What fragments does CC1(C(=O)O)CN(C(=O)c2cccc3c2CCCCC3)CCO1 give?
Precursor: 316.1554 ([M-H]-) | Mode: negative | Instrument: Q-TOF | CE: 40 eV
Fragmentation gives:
144.066 3
145.103 100
188.107 5
189.093 57
214.125 10
217.126 3
277.107 3
316.156 11
